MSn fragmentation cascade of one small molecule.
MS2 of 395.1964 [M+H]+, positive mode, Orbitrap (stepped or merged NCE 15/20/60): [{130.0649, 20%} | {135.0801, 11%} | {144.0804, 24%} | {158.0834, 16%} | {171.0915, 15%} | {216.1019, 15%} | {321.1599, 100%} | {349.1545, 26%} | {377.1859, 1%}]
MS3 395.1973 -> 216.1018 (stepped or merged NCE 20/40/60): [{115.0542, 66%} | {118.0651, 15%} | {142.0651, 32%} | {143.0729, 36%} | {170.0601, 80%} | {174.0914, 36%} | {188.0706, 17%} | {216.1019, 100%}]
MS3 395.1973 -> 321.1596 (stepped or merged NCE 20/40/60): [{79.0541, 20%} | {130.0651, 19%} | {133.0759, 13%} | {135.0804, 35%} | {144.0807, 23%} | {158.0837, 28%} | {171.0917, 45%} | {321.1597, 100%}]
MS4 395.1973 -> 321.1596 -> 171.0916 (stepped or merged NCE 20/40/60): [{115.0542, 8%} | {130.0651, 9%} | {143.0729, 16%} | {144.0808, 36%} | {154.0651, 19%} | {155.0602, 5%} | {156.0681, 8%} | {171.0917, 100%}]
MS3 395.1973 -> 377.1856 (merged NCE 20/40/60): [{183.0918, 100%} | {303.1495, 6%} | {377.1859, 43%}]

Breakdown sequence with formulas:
C23H27N2O4+ -(C10H13NO2)-> C13H14NO2+
C23H27N2O4+ -(C3H6O2)-> C20H21N2O2+ -(C9H10O2)-> C11H11N2+
C23H27N2O4+ -(H2O)-> C23H25N2O3+
{"formula": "C23H26N2O4", "smiles": "CCOC(=O)C(Cc1c[nH]c2ccccc12)NC(=O)COc1ccc(CC)cc1"}
